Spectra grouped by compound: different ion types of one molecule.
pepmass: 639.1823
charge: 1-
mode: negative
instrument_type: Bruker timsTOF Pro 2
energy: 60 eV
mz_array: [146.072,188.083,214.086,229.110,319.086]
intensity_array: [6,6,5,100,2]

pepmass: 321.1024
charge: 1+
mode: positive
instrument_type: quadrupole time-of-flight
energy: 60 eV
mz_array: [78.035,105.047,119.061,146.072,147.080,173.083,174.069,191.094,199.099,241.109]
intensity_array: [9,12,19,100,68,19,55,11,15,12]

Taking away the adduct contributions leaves 320.0948 from 639.1823 as [2M-H]-; 320.0951 from 321.1024 as [M+H]+.
From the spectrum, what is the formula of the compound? C14H16N4O3S. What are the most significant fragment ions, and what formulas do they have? from the [M+H]+ precursor, 241.109 C13H13N4O+; 199.099 C11H11N4+; 191.094 C9H11N4O+; 173.083 C9H9N4+; 146.072 C8H8N3+. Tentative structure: Cc1nn(C)c2ncc(C(=O)NC3(C(=O)O)CCSC3)cc12. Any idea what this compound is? 3-{1,3-dimethyl-1H-pyrazolo[3,4-b]pyridine-5-amido}thiolane-3-carboxylic acid.
